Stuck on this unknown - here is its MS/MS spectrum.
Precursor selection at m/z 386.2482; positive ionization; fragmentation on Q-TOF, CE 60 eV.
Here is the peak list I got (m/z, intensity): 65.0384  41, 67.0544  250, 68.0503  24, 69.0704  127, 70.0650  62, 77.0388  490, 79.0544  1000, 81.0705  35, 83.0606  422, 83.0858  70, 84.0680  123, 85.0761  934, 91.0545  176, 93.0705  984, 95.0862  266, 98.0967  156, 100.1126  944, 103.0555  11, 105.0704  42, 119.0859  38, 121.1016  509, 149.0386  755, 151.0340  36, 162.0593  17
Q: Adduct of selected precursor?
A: [M+H]+
Q: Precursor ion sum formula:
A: C19H36N3O3S+
Q: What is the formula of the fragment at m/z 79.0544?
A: C6H7+
Q: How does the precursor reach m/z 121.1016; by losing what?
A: C10H23N3O3S
Q: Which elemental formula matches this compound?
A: C19H35N3O3S
Q: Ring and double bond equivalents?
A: 4
Q: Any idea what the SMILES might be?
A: C1CN(S(=O)(=O)N2CCCCCC2)CCN1C(=O)CCC1CCCCC1
